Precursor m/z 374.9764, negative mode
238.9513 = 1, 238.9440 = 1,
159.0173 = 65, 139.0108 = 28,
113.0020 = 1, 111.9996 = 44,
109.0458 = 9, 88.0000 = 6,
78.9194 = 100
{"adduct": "[M-H]-", "formula": "C14H9BrF4N2O", "precursor_ion": "C14H8BrF4N2O-", "rdbe": "9", "groups": "amide; benzene ring; pyridine; trifluoromethyl; aryl fluoride; aryl bromide", "smiles": "O=C(Cc1ccccc1F)Nc1ncc(C(F)(F)F)cc1Br", "instrument": "Bruker timsTOF Pro 2", "collision_energy": "60 eV", "ccs": "168.4"}
